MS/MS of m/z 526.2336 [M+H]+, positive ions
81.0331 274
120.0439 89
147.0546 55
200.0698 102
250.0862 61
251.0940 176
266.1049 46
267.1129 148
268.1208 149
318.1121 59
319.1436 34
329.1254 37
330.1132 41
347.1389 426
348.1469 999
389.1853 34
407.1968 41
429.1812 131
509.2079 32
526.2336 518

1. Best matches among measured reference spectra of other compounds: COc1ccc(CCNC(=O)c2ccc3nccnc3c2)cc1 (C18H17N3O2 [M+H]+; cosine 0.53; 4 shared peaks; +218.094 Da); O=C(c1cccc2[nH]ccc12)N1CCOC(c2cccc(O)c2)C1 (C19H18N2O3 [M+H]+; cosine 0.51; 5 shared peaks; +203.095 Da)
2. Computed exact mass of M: 525.2264
3. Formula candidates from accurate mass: C31H31N3O5 (-0.1 ppm), C22H43Cl2F2NO4S (+1.0 ppm), C17H33F5N7O4P (+2.2 ppm), C21H38ClFN5O5P (-3.8 ppm), C23H35F4N3O4S (-4.0 ppm); 156 CHNOPSFCl formulas within 5 ppm
4. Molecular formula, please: C31H31N3O5
5. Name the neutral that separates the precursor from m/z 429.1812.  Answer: C5H7NO
6. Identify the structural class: Diazanaphthalenes / Benzodiazines
7. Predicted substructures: amide; lactam; methoxy; aniline nitrogen; benzene ring; furan
8. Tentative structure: COc1ccc(C2Nc3ccccc3C(=O)N2Cc2ccco2)cc1COc1c(C)cc(NC(C)=O)cc1C
9. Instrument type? Orbitrap ID-X
10. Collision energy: 20% (normalized)
